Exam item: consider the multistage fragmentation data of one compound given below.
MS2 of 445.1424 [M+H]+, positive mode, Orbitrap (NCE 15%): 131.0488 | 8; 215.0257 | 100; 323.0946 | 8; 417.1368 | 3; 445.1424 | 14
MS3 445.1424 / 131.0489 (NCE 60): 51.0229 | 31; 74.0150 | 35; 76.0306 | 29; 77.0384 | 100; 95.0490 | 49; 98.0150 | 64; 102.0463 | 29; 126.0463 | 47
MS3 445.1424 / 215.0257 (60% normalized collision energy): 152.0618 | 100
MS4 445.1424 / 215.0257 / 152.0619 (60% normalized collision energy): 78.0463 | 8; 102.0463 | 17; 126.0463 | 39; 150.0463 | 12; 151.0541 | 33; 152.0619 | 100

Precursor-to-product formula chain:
C25H22ClN4O2+, minus C16H15ClN4O gives C9H7O+
C25H22ClN4O2+, minus C12H14N4O gives C13H8ClO+, minus CClO gives C12H8+
Q: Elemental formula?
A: C25H21ClN4O2
Q: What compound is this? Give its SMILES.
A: O=C(c1ccc(-c2cccc(Cl)c2)cc1)N1CC(n2cc(COc3ccccc3)nn2)C1
